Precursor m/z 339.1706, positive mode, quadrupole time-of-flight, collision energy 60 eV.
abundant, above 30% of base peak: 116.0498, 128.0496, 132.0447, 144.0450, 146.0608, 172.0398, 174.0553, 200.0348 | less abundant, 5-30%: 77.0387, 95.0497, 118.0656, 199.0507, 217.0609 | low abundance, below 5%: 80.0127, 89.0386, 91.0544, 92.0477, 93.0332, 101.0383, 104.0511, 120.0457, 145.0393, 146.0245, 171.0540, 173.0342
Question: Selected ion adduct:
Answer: [M+H-H2O]+
Question: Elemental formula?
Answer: C20H24N2O4
Question: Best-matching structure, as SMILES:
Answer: CCC(C)NC(=O)c1ccc(NC(=O)C2C3C=CC(C3)C2C(=O)O)cc1
